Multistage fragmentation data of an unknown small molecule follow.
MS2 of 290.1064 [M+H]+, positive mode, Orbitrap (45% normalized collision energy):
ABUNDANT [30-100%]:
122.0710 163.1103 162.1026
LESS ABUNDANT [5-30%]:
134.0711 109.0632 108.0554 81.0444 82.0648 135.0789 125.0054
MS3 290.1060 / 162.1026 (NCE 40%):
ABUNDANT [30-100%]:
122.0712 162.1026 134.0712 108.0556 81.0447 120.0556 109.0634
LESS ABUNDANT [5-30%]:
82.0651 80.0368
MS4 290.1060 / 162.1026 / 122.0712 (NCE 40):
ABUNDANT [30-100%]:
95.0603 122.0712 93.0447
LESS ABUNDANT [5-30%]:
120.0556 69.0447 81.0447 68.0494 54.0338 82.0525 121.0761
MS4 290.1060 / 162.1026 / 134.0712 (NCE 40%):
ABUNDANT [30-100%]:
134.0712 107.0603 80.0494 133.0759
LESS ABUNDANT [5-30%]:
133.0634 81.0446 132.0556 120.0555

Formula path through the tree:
C15H17ClN3O+, minus C6H5ClO gives C9H12N3+, minus C3H4 gives C6H8N3+
C15H17ClN3O+, minus C6H5ClO gives C9H12N3+, minus C2H4 gives C7H8N3+
1. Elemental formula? C15H16ClN3O
2. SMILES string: Clc1ccccc1OC1CCN(c2cnccn2)CC1
